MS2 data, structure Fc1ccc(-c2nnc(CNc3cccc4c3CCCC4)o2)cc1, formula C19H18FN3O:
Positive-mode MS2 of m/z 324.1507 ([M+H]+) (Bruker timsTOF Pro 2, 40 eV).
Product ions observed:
118.0662 9
130.0659 6
132.0812 3
133.1020 7
144.0817 9
145.0890 38
160.1126 100
165.0463 13
